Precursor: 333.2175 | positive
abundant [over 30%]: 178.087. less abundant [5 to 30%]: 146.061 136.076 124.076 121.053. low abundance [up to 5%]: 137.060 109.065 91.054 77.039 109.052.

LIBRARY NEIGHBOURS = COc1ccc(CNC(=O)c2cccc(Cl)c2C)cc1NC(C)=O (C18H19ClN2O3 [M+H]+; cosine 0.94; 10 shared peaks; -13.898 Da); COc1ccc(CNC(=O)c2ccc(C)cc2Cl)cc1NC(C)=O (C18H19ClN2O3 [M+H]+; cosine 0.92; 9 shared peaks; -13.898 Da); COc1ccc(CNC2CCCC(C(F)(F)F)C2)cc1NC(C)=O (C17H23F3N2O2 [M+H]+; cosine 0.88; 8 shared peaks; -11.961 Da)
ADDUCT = [M+H]+
FORMULA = C19H28N2O3
FRAGMENTS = 178.087 C10H12NO2+, 146.061 C9H8NO+, 136.076 C8H10NO+, 124.076 C7H10NO+, 121.053 C7H7NO+
GROUPS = amide; methoxy; benzene ring
SMILES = COc1ccc(CNC(=O)CC2CCCCCC2)cc1NC(C)=O
NAME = 2-cycloheptyl-N-[(3-acetamido-4-methoxyphenyl)methyl]acetamide
INSTRUMENT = Bruker timsTOF Pro 2
COLLISION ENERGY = 40 eV
CCS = 182.2
